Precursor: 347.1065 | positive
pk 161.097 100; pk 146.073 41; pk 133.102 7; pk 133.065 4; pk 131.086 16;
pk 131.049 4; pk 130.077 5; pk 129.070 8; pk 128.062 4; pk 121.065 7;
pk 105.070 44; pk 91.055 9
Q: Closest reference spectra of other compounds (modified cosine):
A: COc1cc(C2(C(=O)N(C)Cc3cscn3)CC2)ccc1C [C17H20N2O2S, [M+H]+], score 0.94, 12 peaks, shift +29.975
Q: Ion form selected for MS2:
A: [M+H]+
Q: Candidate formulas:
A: C17H18N2O4S (+1.4 ppm), C9H22N4O6S2 (+3.3 ppm), C14H28Cl2OS2 (+9.7 ppm); 94 CHNOPSFCl formulas within 10 ppm
Q: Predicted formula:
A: C17H18N2O4S
Q: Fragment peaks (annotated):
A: 161.097 C11H13O+; 146.073 C10H10O+; 105.070 C8H9+
Q: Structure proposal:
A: COc1cc(C2(C(=O)NCc3nc(C(=O)O)cs3)CC2)ccc1C
Q: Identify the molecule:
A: 2-({[1-(3-methoxy-4-methylphenyl)cyclopropyl]formamido}methyl)-1,3-thiazole-4-carboxylic acid
Q: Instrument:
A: Bruker timsTOF Pro 2
Q: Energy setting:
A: 40 eV
Q: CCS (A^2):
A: 186.7
